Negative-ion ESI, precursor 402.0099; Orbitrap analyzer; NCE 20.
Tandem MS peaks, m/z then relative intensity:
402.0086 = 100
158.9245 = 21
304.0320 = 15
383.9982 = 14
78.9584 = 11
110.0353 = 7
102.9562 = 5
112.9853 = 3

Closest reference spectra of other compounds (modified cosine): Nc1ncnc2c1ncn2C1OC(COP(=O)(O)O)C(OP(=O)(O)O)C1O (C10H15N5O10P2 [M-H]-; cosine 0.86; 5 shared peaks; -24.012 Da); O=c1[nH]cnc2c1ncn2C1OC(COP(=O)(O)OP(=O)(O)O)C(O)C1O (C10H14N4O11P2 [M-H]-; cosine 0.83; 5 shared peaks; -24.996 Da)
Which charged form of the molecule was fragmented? [M-H]-
Deduce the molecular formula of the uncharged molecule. C9H15N3O11P2
What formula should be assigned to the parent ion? C9H14N3O11P2-
What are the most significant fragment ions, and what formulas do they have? 383.9982 C9H12N3O10P2-; 304.0320 C9H11N3O7P-; 158.9245 HO6P2-; 110.0353 C4H4N3O-; 78.9584 O3P-
Neutral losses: H2O (water) to 383.9982; H3O4P (phosphoric acid) to 304.0320
What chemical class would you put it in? Pyrimidine ribonucleotides
Identify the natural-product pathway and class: Carbohydrates > Nucleosides
Structure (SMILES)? C1(O)C(O)C(COP(=O)(O)OP(=O)(O)O)OC1n1ccc(N)nc1=O
What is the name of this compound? Cytidine 5'-diphosphate
